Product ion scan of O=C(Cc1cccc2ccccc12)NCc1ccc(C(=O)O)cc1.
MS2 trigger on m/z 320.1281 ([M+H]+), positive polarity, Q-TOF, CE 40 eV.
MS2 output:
-----
77.0392 0.055 C6H5+,
107.0496 0.685 C7H7O+,
115.0546 0.027,
128.0629 0.027 C10H8+,
135.0444 1.000 C8H7O2+,
141.0706 0.521 C11H9+,
143.0858 0.027 C11H11+,
215.0863 0.028,
216.0933 0.032,
229.1012 0.047,
274.1230 0.050 C19H16NO+
-----
